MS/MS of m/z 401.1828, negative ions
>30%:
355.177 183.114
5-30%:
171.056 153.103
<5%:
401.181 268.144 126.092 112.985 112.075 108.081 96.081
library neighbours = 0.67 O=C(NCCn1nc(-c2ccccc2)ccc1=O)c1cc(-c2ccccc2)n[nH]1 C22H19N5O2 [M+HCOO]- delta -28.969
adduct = [M+HCOO]-
formula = C19H24N4O3
precursor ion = C20H25N4O5-
fragments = 355.177 C19H23N4O3-; 183.114 C9H15N2O2-; 153.103 C8H13N2O-
neutral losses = CH2O2 (formic acid from the adduct) to 355.177
smiles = CNC(=O)C12CCOCC1CN(C(=O)Cc1nn(C)c3ccccc13)C2
name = (3aR,7aR)-N-methyl-2-[2-(1-methyl-1H-indazol-3-yl)acetyl]-octahydropyrano[3,4-c]pyrrole-7a-carboxamide
instrument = Bruker timsTOF Pro 2
collision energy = stepped 20/40/60 eV
ccs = 190.1
